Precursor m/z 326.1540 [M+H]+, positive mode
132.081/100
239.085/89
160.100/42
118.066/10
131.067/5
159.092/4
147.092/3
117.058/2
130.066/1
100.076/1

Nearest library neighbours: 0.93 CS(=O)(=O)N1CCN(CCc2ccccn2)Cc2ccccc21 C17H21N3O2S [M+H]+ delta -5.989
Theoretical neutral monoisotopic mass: 325.1460
Formula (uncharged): C15H23N3O3S
Interpreted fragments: 239.085 C11H15N2O2S+; 160.100 C10H12N2+; 132.081 C9H10N+
Inferred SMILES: CN(C)C(=O)CCN1CCN(S(C)(=O)=O)c2ccccc2C1
MS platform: Bruker timsTOF Pro 2
Energy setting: 40 eV
Collision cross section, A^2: 175.1
